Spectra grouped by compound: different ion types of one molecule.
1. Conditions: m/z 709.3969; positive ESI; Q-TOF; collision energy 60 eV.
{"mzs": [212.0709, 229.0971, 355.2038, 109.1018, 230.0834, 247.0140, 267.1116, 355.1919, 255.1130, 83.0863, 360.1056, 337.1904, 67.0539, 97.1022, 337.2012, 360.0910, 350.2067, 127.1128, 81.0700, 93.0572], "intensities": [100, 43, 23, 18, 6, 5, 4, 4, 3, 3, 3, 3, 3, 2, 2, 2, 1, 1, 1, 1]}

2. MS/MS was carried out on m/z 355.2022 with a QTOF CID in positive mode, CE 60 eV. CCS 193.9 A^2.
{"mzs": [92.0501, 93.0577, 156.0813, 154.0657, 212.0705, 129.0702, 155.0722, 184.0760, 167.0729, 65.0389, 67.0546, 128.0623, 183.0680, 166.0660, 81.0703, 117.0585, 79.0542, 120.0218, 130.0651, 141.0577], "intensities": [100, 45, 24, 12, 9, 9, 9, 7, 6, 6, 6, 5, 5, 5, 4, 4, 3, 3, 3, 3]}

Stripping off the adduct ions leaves 354.1948 from 709.3969 as [2M+H]+; 354.1949 from 355.2022 as [M+H]+.
Molecular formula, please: C21H26N2O3. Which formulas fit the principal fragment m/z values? from the [2M+H]+ precursor, 267.1116 C16H15N2O2+, 230.0834 C13H12NO3+, 229.0971 C13H13N2O2+, 212.0709 C13H10NO2+, 109.1018 C8H13+. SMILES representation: CC(C)C1CC(NC(=O)c2cccc(OCc3cccnc3)c2)CCO1. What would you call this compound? N-[2-(propan-2-yl)oxan-4-yl]-3-[(pyridin-3-yl)methoxy]benzamide.
